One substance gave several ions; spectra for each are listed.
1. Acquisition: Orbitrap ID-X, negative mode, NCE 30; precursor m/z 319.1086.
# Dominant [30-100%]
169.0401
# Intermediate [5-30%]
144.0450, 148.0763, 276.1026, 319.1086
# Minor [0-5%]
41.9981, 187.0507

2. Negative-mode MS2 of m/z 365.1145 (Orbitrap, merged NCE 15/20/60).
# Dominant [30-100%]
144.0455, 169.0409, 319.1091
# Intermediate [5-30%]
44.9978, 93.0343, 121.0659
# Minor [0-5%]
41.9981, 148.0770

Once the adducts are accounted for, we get 320.1159 from 319.1086 as [M-H]-, 320.1163 from 365.1145 as [M+HCOO]-.
Empirical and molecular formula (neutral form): C19H16N2O3
Top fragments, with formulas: from the [M+HCOO]- precursor, 319.1091 C19H15N2O3-, 169.0409 C10H5N2O-, 144.0455 C9H6NO-, 121.0659 C8H9O-, 93.0343 C6H5O-
Which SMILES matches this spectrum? CC1Oc2ccccc2C1NC(=O)c1c[nH]c(=O)c2ccccc12
